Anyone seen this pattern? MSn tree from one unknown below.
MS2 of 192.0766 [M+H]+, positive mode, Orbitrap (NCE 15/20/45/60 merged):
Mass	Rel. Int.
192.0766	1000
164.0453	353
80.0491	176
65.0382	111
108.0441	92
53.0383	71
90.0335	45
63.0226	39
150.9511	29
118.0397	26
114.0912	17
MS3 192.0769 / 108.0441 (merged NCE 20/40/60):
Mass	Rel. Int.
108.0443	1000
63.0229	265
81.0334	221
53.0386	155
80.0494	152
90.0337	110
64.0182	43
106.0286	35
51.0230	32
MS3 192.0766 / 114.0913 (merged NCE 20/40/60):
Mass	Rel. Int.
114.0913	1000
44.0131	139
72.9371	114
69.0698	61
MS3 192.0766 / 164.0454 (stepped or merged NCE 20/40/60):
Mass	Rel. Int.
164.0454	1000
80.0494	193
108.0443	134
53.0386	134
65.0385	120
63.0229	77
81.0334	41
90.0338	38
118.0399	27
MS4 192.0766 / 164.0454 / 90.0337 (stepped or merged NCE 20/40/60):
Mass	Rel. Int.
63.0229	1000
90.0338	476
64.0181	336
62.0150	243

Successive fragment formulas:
C9H10N3O2+, minus C2H4 gives C7H6N3O2+
Top-ranked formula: C9H9N3O2. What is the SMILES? CCn1nnc2cc(C(=O)O)ccc21.
